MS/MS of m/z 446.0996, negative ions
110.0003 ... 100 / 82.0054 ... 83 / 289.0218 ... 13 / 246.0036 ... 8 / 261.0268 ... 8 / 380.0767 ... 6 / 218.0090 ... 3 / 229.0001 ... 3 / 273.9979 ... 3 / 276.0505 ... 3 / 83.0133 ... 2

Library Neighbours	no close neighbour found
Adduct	[M+Cl]-
Formula	C22H21NO7
Fragments	380.0767 C20H14NO7-
Smiles	COc1cc(NC(=O)c2cc(=O)c(OCc3ccccc3)co2)cc(OC)c1OC
Instrument	Orbitrap ID-X
Collision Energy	NCE 60
